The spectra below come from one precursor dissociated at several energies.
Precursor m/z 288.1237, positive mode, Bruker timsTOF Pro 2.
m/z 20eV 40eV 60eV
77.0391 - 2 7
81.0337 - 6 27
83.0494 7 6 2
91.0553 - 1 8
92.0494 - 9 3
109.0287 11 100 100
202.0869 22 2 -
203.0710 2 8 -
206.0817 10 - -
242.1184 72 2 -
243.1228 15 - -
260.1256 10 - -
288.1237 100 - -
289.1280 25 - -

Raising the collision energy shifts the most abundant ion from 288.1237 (C16H18NO4+) to 109.0287 (C6H5O2+).
Adduct	[M+H]+
Fragments	242.1184 C15H16NO2+; 202.0869 C12H12NO2+; 109.0287 C6H5O2+; 81.0337 C5H5O+
Formula	C16H17NO4
Smiles	Cc1cc(C(=O)Nc2ccc(C(C)(C)C(=O)O)cc2)co1
